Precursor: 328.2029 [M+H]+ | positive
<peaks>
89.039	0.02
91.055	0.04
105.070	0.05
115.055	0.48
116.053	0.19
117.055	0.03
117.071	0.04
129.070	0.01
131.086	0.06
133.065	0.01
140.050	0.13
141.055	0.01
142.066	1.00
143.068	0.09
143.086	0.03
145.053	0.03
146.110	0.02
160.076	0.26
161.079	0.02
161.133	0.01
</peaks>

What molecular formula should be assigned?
C19H25N3O2
Precursor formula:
C19H26N3O2+
Major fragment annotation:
160.076 C10H10NO+; 142.066 C10H8N+; 140.050 C10H6N+; 131.086 C10H11+; 115.055 C9H7+
In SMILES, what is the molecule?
C(=O)(Nc1c(C)noc1C)N1CCc2ccc(C(C)(C)C)cc2C1
Instrument:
Bruker timsTOF Pro 2
CE:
60 eV
Collision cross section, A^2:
190.2
